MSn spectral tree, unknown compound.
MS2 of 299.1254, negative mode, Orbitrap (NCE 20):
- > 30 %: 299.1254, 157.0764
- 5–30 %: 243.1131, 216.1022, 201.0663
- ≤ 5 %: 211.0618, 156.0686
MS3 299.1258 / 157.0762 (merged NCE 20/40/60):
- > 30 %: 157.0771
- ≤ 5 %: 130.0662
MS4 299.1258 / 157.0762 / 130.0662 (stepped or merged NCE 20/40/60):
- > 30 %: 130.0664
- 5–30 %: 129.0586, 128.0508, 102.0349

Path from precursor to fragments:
C14H15N6O2-, minus C4H6N4O2 gives C10H9N2-, minus CHN gives C9H8N-
adduct: [M-H]-
formula: C14H16N6O2
smiles: CC1=C(C(=O)OC(C)C)C(c2cccnc2)n2nnnc2N1
